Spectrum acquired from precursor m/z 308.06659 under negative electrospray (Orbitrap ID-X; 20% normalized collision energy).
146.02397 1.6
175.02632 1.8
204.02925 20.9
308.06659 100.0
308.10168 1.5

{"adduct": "[M-H]-", "neutral_mass": "309.0750", "candidate_formulas": "C11H20ClN3OS2 (+0.8 ppm), C16H11N3O4 (-3.5 ppm), C6H15ClF3N7S (-3.8 ppm), C8H18ClF2N3O3S (+4.3 ppm), C7H18F2N3O4PS (+4.8 ppm); 27 CHNOPSFCl formulas within 5 ppm", "formula": "C16H11N3O4", "name": "N-[3-(PYRIDIN-2-YL)-1,2-OXAZOL-5-YL]-2H-1,3-BENZODIOXOLE-5-CARBOXAMIDE", "smiles": "O=C(Nc1cc(-c2ccccn2)no1)c1ccc2c(c1)OCO2"}
